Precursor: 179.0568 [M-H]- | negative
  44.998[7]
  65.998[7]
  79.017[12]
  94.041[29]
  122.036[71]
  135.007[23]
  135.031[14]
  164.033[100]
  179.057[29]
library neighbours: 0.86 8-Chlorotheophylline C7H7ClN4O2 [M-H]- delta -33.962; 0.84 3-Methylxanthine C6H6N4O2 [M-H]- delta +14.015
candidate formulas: C7H16OS2 (-1.0 ppm), C7H8N4O2 (-3.6 ppm), C6H12O6 (+3.8 ppm)
formula: C7H8N4O2
fragments: 164.033 C6H4N4O2-, 135.031 C5H3N4O-, 135.007 C5HN3O2-
neutral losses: CH3 (a methyl radical) to 164.033
rdbe: 6
class: Purines and purine derivatives
np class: Alkaloids; Pseudoalkaloids
smiles: Cn1c(=O)c2[nH]cnc2n(C)c1=O
name: theophylline
reported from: Paullinia cupana, Ilex paraguariensis and others
instrument: Orbitrap ID-X
collision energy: 45% (normalized)
